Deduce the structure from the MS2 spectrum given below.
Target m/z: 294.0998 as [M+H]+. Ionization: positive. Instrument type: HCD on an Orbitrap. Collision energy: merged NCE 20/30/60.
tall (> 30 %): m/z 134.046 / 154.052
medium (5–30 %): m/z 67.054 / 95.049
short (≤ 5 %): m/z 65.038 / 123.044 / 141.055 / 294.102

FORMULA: C12H12FN5O3
GROUPS: alcohol; aniline nitrogen; imidazole; pyrimidine; aryl fluoride; alkyne
SMILES: C#CC1(CO)OC(n2cnc3c(N)nc(F)nc32)CC1O
NAME: Islatravir
